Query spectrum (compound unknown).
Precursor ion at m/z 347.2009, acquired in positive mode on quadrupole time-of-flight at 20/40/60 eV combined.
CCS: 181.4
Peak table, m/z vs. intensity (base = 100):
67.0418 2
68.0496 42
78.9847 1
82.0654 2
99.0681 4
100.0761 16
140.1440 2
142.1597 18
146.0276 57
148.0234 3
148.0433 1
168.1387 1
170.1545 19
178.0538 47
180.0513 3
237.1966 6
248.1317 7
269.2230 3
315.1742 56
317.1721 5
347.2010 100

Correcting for [M+H]+, the parent compound comes out at 347.2009 - 1.0073 = 346.1936 Da.
Elemental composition C16H30N2O4S (+2.9 ppm, RDBE 3), picked from 37 formulas within 10 ppm.
Peak-by-peak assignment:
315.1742 C15H27N2O3S+, loss of methanol (CH4O)
237.1966 C14H25N2O+, loss of C2H6O3S
178.0538 C6H12NO3S+, loss of C10H19NO
170.1545 C10H20NO+, loss of C6H11NO3S
146.0276 C5H8NO2S+, loss of C11H23NO2
142.1597 C9H20N+, loss of C7H11NO4S
100.0761 C5H10NO+, loss of C11H21NO3S
99.0681 C5H9NO+, loss of C11H22NO3S
68.0496 C4H6N+, loss of C12H25NO4S
Pretty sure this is 3-tert-butyl-1-[(2R,4S)-1-methanesulfonyl-4-methoxypyrrolidine-2-carbonyl]piperidine, C16H30N2O4S, SMILES COC1CC(C(=O)N2CCCC(C(C)(C)C)C2)N(S(C)(=O)=O)C1.
